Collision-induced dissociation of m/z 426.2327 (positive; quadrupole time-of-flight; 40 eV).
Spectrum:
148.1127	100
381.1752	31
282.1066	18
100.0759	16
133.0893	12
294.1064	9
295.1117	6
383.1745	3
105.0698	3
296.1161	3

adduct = [M+H]+
formula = C23H31N5OS
smiles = Cc1sc2nc(CN3CCOCC3)nc(NC(CN(C)C)c3ccccc3)c2c1C
